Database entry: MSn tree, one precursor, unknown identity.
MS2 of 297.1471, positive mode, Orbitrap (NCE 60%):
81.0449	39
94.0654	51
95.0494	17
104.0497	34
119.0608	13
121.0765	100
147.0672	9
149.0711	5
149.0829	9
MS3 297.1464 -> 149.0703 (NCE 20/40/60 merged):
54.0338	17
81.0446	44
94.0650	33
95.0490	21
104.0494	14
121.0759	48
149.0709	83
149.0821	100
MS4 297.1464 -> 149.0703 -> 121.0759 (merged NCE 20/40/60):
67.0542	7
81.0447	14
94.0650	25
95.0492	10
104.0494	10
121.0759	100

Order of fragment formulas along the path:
C15H17N6O+ -(C7H8N4)-> C8H9N2O+ -(CO)-> C7H9N2+
Which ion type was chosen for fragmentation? [M+H]+
What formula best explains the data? C15H16N6O
SMILES: Cc1[nH]nc2ncc(NC(=O)C3CCn4cncc4C3)cc12
